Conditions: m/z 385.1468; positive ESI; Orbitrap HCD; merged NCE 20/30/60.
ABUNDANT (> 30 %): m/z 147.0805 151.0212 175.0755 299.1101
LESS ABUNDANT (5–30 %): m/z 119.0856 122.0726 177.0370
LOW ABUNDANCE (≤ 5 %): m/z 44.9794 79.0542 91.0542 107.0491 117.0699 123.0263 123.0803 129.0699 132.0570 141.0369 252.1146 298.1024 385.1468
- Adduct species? [M+H]+
- Formulas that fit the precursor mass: C22H24O4S (0.0 ppm), C10H25ClN10S2 (+0.4 ppm), C17H31Cl2O3P (+1.9 ppm); 62 CHNOPSFCl formulas within 5 ppm
- Formula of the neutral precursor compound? C22H24O4S
- Do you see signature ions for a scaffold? 91.0542 = benzyl/tropylium
- Degree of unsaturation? 11
- Putative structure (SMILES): CSc1ccc(C(=O)C=Cc2cc(C)c(OC(C)(C)C(=O)O)c(C)c2)cc1
- Compound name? Elafibranor
